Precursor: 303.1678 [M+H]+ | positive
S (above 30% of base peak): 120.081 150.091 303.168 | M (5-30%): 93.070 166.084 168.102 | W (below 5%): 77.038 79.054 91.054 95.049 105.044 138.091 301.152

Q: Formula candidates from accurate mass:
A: C15H21F3N2O (-0.2 ppm), C17H25ClF2 (-2.5 ppm), C10H19FN8O2 (-3.2 ppm), C12H22F4N2O2 (-4.0 ppm), C11H23N6O2P (-4.9 ppm); 11 CHNOPSFCl formulas within 5 ppm
Q: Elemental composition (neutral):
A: C15H21F3N2O
Q: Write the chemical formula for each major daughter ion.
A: 166.084 C7H11F3N+; 150.091 C9H12NO+; 138.091 C8H12NO+; 120.081 C8H10N+; 91.054 C7H7+; 77.038 C6H5+
Q: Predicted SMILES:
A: COc1c(C)cnc(CN2CCC(C(F)(F)F)CC2)c1C
Q: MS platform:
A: Orbitrap ID-X
Q: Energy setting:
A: NCE 20/45/60 merged
